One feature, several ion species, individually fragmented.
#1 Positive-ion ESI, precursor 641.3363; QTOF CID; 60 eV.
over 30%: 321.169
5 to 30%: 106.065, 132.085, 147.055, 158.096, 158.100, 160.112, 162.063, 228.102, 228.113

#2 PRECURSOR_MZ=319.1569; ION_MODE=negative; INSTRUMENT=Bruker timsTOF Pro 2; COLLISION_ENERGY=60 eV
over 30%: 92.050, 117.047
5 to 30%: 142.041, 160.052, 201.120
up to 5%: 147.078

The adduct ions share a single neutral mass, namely 320.1645 from 641.3363 as [2M+H]+, 320.1642 from 319.1569 as [M-H]-.
FORMULA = C19H20N4O
FRAGMENTS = from the [2M+H]+ precursor, 321.169 C19H21N4O+, 228.113 C13H14N3O+, 160.112 C11H14N+, 158.096 C11H12N+, 106.065 C7H8N+
SMILES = O=c1[nH]c(NCC2CCN(c3ccccc3)C2)nc2ccccc12
